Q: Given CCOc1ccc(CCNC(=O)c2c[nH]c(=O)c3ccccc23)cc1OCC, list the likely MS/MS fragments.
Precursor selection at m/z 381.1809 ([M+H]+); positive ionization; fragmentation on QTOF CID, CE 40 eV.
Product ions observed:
172.040 999 C10H6NO2+
165.092 223 C10H13O2+
137.060 178 C8H9O2+
193.123 111 C12H17O2+
144.045 103 C9H6NO+
119.050 39 C8H7O+
136.052 26 C8H8O2+
91.055 26 C7H7+
89.039 23 C7H5+
164.084 22 C10H12O2+
CCS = 185.9
